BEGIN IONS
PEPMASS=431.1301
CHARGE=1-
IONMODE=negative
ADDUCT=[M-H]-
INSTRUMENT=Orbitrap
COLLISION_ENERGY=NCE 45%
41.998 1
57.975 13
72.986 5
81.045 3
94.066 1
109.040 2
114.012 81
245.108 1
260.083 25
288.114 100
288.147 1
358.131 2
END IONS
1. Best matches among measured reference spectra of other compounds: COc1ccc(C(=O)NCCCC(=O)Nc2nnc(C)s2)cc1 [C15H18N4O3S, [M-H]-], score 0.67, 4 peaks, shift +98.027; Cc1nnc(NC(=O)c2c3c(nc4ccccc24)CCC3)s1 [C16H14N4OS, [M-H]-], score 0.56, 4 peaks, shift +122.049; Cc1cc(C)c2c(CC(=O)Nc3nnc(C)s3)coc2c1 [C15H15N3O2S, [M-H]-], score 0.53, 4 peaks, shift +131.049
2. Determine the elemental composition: C19H21FN6O3S
3. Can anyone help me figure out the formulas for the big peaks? 81.045 C4H5N2-
4. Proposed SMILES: C12(CCN(CC(=O)Nc3nnc(C)s3)CC1)NC(=O)N(Cc1ccc(F)cc1)C2=O
